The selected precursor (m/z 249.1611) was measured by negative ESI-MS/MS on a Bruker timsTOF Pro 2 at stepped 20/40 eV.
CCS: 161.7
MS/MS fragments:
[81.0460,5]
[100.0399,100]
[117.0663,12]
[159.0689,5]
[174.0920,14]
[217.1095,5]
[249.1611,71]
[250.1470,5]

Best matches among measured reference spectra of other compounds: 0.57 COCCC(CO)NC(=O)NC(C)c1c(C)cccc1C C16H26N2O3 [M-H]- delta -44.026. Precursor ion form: [M-H]-. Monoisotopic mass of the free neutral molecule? 250.1681. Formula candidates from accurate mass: C14H22N2O2 (+1.0 ppm), C11H23FN2O3 (-3.6 ppm), C12H27O3P (-5.6 ppm); 7 CHNOPSFCl formulas within 10 ppm. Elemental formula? C14H22N2O2. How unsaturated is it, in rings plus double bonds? 5. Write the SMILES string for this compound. Cc1cccc(C)c1C(C)NC(=O)NCC(C)O.
